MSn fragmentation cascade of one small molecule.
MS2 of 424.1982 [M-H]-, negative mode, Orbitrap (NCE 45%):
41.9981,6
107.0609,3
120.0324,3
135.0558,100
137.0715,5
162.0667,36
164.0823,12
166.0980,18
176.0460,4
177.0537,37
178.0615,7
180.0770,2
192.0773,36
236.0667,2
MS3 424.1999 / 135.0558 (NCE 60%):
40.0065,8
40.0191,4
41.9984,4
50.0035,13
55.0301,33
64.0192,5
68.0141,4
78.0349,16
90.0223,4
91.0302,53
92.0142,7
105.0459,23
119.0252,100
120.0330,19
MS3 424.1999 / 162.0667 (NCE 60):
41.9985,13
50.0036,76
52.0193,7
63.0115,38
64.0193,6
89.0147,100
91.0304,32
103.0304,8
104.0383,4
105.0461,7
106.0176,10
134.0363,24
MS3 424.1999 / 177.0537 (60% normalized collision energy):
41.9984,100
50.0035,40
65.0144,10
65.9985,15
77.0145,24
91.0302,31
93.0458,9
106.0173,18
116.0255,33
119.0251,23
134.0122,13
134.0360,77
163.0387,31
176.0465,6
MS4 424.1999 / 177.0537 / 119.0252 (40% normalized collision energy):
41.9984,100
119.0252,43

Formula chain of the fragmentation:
C22H26N5O4-, minus C14H18N2O3 gives C8H8N3O-
C22H26N5O4-, minus C14H19N2O2 gives C8H7N3O2-
Formula:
C22H27N5O4
Please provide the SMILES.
Cn1c(=O)c2cc(C(=O)Nc3ccc(CCN4CCOCC4)cc3)n(C)c2n(C)c1=O
